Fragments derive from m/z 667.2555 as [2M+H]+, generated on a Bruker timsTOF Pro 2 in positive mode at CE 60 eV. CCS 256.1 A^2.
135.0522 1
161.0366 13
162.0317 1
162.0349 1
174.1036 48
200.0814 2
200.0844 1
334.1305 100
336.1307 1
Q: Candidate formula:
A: C18H15N5O2
Q: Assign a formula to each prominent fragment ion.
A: 334.1305 C18H16N5O2+; 174.1036 C10H12N3+
Q: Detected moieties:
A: amide; benzene ring; furan; imidazole; pyrazole
Q: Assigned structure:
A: c1(C(=O)Nc2cccc(-c3nccn3C)c2)cc(-c2ccco2)[nH]n1
Q: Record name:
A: 5-(furan-2-yl)-N-[3-(1-methyl-1H-imidazol-2-yl)phenyl]-1H-pyrazole-3-carboxamide
